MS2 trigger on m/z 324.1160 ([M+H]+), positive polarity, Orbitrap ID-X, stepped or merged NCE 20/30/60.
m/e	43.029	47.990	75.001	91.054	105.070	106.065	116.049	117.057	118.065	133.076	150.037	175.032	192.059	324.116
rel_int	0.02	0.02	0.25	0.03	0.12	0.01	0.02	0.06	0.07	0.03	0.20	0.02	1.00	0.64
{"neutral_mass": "323.1092", "precursor_ion": "C18H18N3OS+", "formula": "C18H17N3OS", "rdbe": "12", "groups": "amide; benzene ring", "smiles": "Cc1ccccc1-c1nnc(NC(=O)CCc2ccccc2)s1"}
